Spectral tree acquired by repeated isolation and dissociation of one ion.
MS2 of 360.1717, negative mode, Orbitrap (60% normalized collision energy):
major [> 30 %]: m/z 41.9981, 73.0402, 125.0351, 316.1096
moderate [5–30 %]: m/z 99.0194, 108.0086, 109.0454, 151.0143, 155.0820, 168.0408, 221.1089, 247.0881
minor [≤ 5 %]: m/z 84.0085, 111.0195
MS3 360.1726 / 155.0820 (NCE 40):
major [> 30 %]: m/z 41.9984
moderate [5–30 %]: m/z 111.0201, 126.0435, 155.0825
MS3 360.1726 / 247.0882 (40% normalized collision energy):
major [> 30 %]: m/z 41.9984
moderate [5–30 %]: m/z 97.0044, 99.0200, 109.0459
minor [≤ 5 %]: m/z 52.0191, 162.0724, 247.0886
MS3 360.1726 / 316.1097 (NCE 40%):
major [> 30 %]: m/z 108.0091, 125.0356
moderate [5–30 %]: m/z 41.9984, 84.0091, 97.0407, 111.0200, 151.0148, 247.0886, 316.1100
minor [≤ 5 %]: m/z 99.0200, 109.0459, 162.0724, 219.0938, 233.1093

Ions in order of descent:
C19H23FN3O3-, minus C12H12FNO gives C7H11N2O2-
Q: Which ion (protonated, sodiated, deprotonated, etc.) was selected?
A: [M-H]-
Q: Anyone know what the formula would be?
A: C19H24FN3O3
Q: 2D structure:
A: CCC1(CC)NC(=O)N(CC(=O)NC2CCCc3ccc(F)cc32)C1=O
